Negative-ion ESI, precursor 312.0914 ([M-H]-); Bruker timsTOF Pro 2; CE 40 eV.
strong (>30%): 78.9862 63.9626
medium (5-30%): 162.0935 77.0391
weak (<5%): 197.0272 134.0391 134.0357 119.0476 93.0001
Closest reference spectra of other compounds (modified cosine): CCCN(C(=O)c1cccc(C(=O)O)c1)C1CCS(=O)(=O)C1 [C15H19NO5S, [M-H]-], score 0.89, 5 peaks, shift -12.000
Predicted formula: C14H19NO5S
Top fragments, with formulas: 162.0935 C10H12NO-; 134.0357 C8H6O2-; 78.9862 CH3O2S-; 77.0391 C6H5-; 63.9626 O2S-
Name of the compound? 4-[(2-methanesulfonylethyl)(propan-2-yl)carbamoyl]benzoic acid
Please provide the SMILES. OC(=O)c1ccc(C(=O)N(CCS(C)(=O)=O)C(C)C)cc1
